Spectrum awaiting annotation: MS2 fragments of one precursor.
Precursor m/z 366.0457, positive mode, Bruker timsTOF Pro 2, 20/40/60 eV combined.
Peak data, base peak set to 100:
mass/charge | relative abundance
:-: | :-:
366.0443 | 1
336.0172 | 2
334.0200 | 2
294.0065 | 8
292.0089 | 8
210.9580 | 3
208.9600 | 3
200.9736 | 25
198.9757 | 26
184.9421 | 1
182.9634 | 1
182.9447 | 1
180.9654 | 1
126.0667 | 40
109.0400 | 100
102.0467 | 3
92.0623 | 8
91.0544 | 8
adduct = [M+H]+
formula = C15H16BrN3O3
smiles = COC(=O)CC(NC(=O)c1cc(C)n[nH]1)c1cccc(Br)c1
name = methyl 3-(3-bromophenyl)-3-[(3-methyl-1H-pyrazol-5-yl)formamido]propanoate
